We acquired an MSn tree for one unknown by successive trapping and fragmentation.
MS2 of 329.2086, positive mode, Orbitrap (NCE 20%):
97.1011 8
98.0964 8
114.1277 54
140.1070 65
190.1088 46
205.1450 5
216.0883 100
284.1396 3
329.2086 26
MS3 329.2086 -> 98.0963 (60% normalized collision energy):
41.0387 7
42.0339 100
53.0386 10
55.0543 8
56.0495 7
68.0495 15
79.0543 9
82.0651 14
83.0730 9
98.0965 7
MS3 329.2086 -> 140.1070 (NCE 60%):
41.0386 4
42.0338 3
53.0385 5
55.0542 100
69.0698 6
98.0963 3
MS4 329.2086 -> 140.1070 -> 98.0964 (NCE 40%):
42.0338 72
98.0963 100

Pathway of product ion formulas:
C17H25N6O+ -(C11H13N5O)-> C6H12N+
C17H25N6O+ -(C9H11N5)-> C8H14NO+ -(C2H2O)-> C6H12N+
- Ion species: [M+H]+
- So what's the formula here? C17H24N6O
- What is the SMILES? Cc1cc(C)nc(-n2nccc2NC(=O)N2CC(C)CC2(C)C)n1
- Name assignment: N-[1-(4,6-dimethylpyrimidin-2-yl)-1H-pyrazol-5-yl]-2,2,4-trimethylpyrrolidine-1-carboxamide
